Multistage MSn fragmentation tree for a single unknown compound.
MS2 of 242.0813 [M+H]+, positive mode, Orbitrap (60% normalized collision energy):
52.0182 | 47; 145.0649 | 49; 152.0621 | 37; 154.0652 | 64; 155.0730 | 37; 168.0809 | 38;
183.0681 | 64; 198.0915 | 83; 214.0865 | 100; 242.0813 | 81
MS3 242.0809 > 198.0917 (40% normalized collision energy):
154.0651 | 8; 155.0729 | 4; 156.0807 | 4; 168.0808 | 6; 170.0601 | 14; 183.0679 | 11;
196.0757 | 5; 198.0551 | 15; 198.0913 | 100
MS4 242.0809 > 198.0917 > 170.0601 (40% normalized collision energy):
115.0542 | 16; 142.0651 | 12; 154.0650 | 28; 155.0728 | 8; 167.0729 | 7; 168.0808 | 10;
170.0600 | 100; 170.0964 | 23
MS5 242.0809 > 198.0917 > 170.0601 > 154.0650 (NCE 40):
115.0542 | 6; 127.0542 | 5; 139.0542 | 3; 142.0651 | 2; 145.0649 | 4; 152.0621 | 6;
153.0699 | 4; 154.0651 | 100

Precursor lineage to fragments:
C14H12NO3+ -(CO2)-> C13H12NO+ -(C2H4)-> C11H8NO+ -(O)-> C11H8N+
Question: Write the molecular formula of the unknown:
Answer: C14H11NO3
Question: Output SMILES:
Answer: O=C(O)c1cncc(-c2ccc3c(c2)CCO3)c1
